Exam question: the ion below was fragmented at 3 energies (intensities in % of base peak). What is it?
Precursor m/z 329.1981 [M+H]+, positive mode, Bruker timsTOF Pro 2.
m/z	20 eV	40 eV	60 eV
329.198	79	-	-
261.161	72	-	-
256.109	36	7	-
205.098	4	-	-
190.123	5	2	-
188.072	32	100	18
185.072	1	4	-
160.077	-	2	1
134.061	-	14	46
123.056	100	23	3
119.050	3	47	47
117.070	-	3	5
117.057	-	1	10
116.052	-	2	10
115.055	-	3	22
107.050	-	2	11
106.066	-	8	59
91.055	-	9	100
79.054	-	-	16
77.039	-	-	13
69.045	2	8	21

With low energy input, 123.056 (C6H7N2O+) is the prominent product ion; with high energy input, 91.055 (C7H7+) is.
1. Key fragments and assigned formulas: 261.161 C15H21N2O2+; 256.109 C14H14N3O2+; 188.072 C11H10NO2+; 134.061 C8H8NO+; 123.056 C6H7N2O+; 119.050 C8H7O+; 117.057 C8H7N+; 107.050 C7H7O+
2. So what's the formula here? C18H24N4O2
3. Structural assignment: CCC(C)NC(=O)c1cccc(CNC(=O)CCn2cccn2)c1
4. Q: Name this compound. N-(butan-2-yl)-3-{[3-(1H-pyrazol-1-yl)propanamido]methyl}benzamide
